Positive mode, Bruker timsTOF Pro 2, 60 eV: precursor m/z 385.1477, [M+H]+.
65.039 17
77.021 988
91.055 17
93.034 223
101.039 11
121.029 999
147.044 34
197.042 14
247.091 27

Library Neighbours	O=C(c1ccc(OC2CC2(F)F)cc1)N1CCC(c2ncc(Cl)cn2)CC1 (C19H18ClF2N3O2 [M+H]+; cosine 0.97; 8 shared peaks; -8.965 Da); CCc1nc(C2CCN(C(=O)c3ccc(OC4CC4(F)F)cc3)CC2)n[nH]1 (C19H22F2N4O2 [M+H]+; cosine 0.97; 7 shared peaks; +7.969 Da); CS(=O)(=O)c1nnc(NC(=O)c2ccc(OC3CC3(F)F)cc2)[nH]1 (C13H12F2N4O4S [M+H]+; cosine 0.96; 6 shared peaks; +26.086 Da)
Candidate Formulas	C20H18F2N4O2 (+1.7 ppm), C13H29N4O3PS2 (-3.8 ppm), C22H25ClN2S (-5.9 ppm); 126 CHNOPSFCl formulas within 10 ppm
Formula	C20H18F2N4O2
Fragments	147.044 C9H7O2+; 121.029 C7H5O2+; 77.021 C3H3F2+
Rdbe	13
Smiles	CCc1n[nH]c(-c2ccccc2NC(=O)c2ccc(OC3CC3(F)F)cc2)n1
Name	4-(2,2-difluorocyclopropoxy)-N-[2-(3-ethyl-1H-1,2,4-triazol-5-yl)phenyl]benzamide
